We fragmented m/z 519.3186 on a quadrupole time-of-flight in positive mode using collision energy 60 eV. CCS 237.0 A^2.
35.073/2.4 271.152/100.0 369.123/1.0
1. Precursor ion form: [2M+Na]+
2. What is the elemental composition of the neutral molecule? C13H20N4O
3. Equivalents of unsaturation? 6
